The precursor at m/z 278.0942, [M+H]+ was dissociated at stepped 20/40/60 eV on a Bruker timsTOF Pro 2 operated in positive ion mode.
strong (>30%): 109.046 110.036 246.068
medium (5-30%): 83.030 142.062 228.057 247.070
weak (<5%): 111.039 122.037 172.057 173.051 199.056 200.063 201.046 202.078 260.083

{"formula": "C13H12FN3O3", "name": "methyl 4-[2-(3-fluorophenyl)acetamido]-1H-pyrazole-3-carboxylate", "smiles": "COC(=O)c1n[nH]cc1NC(=O)Cc1cccc(F)c1"}
